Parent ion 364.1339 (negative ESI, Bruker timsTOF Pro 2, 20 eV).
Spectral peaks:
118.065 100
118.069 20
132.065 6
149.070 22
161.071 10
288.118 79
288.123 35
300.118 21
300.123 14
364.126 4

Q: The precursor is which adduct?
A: [M+HCOO]-
Q: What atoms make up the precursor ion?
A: C17H22N3O4S-
Q: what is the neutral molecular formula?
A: C16H21N3O2S
Q: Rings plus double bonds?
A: 8
Q: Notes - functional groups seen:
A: alcohol; urea; benzene ring; thiazole
Q: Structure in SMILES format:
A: Cc1nc(C)c(CCNC(=O)NC(CO)c2ccccc2)s1
Q: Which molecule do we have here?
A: 3-[2-(2,4-dimethyl-1,3-thiazol-5-yl)ethyl]-1-[(1S)-2-hydroxy-1-phenylethyl]urea
